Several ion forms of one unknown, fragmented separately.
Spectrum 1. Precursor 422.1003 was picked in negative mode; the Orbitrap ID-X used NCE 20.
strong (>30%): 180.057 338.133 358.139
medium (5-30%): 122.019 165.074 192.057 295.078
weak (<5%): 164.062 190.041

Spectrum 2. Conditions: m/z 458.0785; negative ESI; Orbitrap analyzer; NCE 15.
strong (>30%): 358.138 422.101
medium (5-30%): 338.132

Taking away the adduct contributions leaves 423.1076 from 422.1003 as [M-H]-, 423.1091 from 458.0785 as [M+Cl]-.
1. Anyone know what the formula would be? C19H22FN3O3S2
2. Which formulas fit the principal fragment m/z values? from the [M+Cl]- precursor, 422.101 C19H21FN3O3S2-, 358.138 C19H21FN3OS-
3. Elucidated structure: CC(C)Sc1ccc(CC(=O)Nc2cc3c(cc2F)N(C)S(=O)(=O)N3C)cc1
